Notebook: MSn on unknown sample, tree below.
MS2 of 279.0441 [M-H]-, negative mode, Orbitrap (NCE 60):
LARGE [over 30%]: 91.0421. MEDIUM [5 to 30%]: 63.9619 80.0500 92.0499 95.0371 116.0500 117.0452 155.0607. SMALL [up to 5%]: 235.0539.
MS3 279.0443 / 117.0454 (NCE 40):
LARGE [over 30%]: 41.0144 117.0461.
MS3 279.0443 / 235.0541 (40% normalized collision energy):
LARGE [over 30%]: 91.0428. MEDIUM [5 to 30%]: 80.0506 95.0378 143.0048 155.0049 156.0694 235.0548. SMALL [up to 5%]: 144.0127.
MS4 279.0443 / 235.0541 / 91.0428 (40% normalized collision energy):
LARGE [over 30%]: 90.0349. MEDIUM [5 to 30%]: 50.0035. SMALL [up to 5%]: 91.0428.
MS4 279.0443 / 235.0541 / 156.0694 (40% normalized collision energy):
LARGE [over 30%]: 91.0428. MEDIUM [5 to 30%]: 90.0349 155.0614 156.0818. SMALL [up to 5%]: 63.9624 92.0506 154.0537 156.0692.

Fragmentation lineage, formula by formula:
C12H11N2O4S-, minus CO2 gives C11H11N2O2S-, minus C5H6NO2S gives C6H5N-
What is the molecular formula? C12H12N2O4S
Top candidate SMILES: c1(NS(=O)(=O)c2cc(C(=O)O)n(C)c2)ccccc1
